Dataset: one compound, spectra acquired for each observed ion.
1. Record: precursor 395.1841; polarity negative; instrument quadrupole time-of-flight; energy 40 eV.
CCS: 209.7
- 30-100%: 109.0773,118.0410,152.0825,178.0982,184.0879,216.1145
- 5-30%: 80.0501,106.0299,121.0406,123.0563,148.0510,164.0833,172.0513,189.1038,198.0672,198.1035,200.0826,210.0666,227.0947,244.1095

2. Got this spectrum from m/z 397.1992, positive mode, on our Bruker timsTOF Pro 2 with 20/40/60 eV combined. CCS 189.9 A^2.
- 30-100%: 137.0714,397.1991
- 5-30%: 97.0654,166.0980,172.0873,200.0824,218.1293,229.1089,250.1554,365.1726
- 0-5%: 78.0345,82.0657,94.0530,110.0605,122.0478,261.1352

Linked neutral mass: 396.1914 from 395.1841 as [M-H]-, 396.1919 from 397.1992 as [M+H]+
Formula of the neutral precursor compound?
C20H24N6O3
Determine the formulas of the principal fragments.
from the [M+H]+ precursor, 365.1726 C19H21N6O2+, 229.1089 C12H13N4O+, 218.1293 C12H16N3O+, 137.0714 C7H9N2O+, 97.0654 C6H9O+
Molecular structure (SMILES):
COC1(c2nc(-c3ccccn3)no2)CCN(C(=O)c2cc(C(C)C)[nH]n2)CC1
